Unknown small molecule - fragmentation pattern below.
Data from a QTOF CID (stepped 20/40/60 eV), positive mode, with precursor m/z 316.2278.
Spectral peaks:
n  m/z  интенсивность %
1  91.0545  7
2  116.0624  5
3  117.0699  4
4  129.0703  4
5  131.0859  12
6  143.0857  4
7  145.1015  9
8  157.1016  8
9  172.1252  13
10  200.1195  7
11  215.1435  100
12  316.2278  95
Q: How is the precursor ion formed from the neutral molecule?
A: [M+H]+
Q: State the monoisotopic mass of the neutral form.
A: 315.2198
Q: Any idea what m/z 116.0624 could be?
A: C9H8+
Q: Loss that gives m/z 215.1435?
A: C5H11NO
Q: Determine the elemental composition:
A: C20H29NO2
Q: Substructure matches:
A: amide; alcohol; benzene ring; piperidine
Q: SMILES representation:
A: CC1(C)CCC(C)(C)c2cc(C(=O)N3CCCC(O)C3)ccc21
Q: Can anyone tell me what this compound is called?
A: 1-(5,5,8,8-tetramethyl-5,6,7,8-tetrahydronaphthalene-2-carbonyl)piperidin-3-ol
